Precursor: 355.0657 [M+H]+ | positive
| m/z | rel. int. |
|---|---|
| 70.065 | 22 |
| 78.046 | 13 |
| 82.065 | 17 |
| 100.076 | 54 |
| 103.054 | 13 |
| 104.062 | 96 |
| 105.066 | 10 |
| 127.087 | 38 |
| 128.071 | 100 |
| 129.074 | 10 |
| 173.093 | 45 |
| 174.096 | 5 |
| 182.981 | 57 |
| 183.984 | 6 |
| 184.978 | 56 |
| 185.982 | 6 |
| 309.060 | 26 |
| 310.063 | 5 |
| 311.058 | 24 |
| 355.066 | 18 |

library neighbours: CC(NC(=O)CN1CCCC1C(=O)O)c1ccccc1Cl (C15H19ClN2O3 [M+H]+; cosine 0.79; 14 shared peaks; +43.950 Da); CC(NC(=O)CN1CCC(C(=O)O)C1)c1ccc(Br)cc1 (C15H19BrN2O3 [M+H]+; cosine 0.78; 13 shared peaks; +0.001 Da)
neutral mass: 354.0579
formula: C15H19BrN2O3
fragments: 309.060 C14H18BrN2O+; 182.981 C8H8Br+; 173.093 C7H13N2O3+; 128.071 C6H10NO2+; 127.087 C6H11N2O+; 104.062 C8H8+; 100.076 C5H10NO+; 70.065 C4H8N+
groups: carboxylic acid, amide, tertiary amine, benzene ring, pyrrolidine, aryl bromide
smiles: CC(NC(=O)CN1CCCC1C(=O)O)c1ccc(Br)cc1
instrument: Bruker timsTOF Pro 2
collision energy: 20/40/60 eV combined
ccs: 180.2
